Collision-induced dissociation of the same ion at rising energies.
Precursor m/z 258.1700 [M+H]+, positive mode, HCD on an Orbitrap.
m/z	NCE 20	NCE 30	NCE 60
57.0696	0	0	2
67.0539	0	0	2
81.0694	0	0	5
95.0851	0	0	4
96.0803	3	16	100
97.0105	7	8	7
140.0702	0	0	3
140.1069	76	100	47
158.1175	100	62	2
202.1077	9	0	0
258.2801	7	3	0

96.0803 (C6H10N+) becomes the base peak at high energy, while 158.1175 (C8H16NO2+) holds that role at low energy.
fragments	158.1175 C8H16NO2+, 140.1069 C8H14NO+, 96.0803 C6H10N+
formula	C13H23NO4
smiles	CC(C)(C)OC(=O)N1CCCC(CCC(=O)O)C1
